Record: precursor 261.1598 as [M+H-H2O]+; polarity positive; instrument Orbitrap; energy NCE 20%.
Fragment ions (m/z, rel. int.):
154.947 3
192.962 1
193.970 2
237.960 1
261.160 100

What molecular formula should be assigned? C15H22N2O3.
